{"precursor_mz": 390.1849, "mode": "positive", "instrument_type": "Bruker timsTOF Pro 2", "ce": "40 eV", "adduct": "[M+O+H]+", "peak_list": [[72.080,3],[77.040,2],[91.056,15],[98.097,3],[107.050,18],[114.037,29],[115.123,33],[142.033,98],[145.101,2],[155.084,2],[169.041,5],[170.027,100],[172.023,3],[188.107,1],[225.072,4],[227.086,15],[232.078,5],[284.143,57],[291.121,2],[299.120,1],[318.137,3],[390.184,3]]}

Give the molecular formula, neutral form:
C20H27N3O2S
Major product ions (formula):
284.143 C13H22N3O2S+, 170.027 C7H8NO2S+, 142.033 C6H8NOS+, 115.123 C6H15N2+, 114.037 C5H8NS+, 107.050 C7H7O+, 98.097 C6H12N+, 91.056 C7H7+
Mass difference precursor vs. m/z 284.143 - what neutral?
C7H6O
Count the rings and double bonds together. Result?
9
Output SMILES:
Cc1sc(=O)n(CC(=O)N2CCCN(Cc3ccccc3)CC2C)c1C
